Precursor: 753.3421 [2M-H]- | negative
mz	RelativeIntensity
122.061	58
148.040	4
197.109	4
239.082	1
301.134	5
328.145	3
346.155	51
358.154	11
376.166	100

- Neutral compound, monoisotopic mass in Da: 377.1739
- Neutral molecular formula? C22H23N3O3
- Can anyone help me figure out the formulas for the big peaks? 376.166 C22H22N3O3-, 346.155 C21H20N3O2-, 122.061 C7H8NO-
- SMILES: Cc1ccc(NC(=O)C2CCOC2c2cnn(Cc3ccccc3)c2)c(O)c1
- MS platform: Bruker timsTOF Pro 2
- CE: 60 eV
- Collision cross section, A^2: 263.7
